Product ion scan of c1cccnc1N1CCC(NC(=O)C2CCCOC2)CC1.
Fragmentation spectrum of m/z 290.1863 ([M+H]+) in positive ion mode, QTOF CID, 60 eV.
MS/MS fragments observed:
78.034, 60 C5H4N+
79.041, 6 C5H5N+
107.061, 100 C6H7N2+
118.053, 14 C7H6N2+
119.061, 7 C7H7N2+
133.077, 13 C8H9N2+
145.076, 6 C9H9N2+
